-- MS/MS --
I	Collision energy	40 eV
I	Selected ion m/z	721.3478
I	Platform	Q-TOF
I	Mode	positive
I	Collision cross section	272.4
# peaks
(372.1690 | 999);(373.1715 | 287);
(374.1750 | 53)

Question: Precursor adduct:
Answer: [2M+Na]+
Question: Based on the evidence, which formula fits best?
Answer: C21H23N3O2
Question: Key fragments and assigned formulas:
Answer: 372.1690 C21H23N3NaO2+
